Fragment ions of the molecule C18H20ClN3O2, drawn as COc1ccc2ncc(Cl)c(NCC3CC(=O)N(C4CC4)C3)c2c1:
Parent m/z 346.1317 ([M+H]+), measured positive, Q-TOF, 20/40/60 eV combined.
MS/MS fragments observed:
- Dominant (>30%): 346.132 [C18H21ClN3O2+]
- Intermediate (5-30%): 166.030 [C11H4NO+]	194.033	209.048 [C10H10ClN2O+]	247.064 [C13H12ClN2O+]
- Minor (<5%): 138.092 [C8H12NO+]	151.019	179.024	207.032 [C10H8ClN2O+]	221.048 [C11H10ClN2O+]	275.059 [C14H12ClN2O2+]
Ion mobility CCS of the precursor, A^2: 176.2
